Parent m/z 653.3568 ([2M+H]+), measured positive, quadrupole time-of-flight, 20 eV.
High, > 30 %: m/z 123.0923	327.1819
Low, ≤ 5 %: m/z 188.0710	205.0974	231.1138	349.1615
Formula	C18H22N4O2
Fragments	327.1819 C18H23N4O2+, 205.0974 C11H13N2O2+, 123.0923 C7H11N2+
Groups	amide, benzene ring, pyrazole
Smiles	CCn1cc(C(C)NC(=O)C2Cc3ccccc3N2C(C)=O)cn1
